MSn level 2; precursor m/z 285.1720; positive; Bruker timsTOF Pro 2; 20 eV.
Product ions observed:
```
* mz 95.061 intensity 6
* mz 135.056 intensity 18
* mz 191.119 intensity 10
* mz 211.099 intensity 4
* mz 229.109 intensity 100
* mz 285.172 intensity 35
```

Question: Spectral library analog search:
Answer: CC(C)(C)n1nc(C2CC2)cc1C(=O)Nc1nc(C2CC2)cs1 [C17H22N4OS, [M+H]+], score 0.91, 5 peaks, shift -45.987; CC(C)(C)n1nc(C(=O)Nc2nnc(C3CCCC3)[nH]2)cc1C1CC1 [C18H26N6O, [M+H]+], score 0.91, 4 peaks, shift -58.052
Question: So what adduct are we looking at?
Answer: [M+H]+
Question: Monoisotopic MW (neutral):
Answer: 284.1637
Question: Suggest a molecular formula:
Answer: C16H20N4O
Question: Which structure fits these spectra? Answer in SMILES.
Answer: CC(C)(C)n1nc(C(=O)Nc2ccccn2)cc1C1CC1
